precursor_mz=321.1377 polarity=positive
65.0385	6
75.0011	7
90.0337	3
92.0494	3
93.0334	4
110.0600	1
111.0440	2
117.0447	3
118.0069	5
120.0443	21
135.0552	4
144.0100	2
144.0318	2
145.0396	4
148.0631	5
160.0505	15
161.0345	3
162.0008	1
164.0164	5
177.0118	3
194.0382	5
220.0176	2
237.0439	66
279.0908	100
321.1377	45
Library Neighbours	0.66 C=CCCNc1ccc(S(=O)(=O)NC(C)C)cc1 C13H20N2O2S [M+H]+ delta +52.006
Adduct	[M+H]+
Candidate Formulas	C14H22ClFN2O3 (+0.4 ppm), C15H20N4O2S (-0.9 ppm), C13H14F2N8 (-1.6 ppm), C10H20F4N4OS (+3.2 ppm), C17H21ClN2O2 (+4.0 ppm); 23 CHNOPSFCl formulas within 5 ppm
Formula	C15H20N4O2S
Fragments	279.0908 C12H15N4O2S+; 237.0439 C9H9N4O2S+; 93.0334 C6H5O+; 92.0494 C6H6N+; 90.0337 C6H4N+; 65.0385 C5H5+
Neutral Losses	C3H6 (propene) to 279.0908
Smiles	CCCSc1n[nH]c(=O)nc1Nc1ccccc1OC(C)C
Instrument	Orbitrap ID-X, MSn scans merged into one pseudo-MS2
Collision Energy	NCE 15/20/30/40/60 merged
